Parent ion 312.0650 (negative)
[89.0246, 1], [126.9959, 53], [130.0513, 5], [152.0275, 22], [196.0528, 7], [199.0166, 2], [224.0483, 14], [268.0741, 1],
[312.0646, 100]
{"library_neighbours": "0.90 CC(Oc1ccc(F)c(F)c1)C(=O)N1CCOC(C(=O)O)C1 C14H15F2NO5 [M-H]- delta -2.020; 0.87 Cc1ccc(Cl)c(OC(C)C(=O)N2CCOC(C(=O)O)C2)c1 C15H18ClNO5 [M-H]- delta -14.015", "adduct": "[M-H]-", "neutral_mass": "313.0717", "formula": "C14H16ClNO5", "fragments": "224.0483 C11H11ClNO2-, 196.0528 C10H11ClNO-, 152.0275 C8H7ClN-, 130.0513 C5H8NO3-, 126.9959 C6H4ClO-", "name": "4-[2-(4-chlorophenoxy)propanoyl]morpholine-2-carboxylic acid", "smiles": "CC(Oc1ccc(Cl)cc1)C(=O)N1CCOC(C(=O)O)C1", "instrument": "Bruker timsTOF Pro 2", "collision_energy": "20 eV", "ccs": "170.9"}
